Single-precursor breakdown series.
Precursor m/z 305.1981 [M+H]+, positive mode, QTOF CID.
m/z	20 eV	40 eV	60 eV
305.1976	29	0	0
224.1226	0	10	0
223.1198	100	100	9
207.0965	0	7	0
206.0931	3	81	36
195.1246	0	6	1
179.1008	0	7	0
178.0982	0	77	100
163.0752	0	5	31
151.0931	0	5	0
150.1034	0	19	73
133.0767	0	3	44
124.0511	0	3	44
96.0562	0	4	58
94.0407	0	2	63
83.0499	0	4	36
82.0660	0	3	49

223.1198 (C10H15N4O2+) is most intense at low collision energy but is overtaken by 178.0982 (C9H12N3O+) at high collision energy.
Question: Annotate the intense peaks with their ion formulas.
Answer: 223.1198 C10H15N4O2+, 206.0931 C10H12N3O2+, 178.0982 C9H12N3O+, 150.1034 C8H12N3+, 133.0767 C8H9N2+, 124.0511 C5H6N3O+, 96.0562 C4H6N3+, 94.0407 C4H4N3+
Question: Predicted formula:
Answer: C16H24N4O2
Question: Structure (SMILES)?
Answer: CC1CN(c2cncc(OC3CCCCC3)n2)CC1C(N)=O
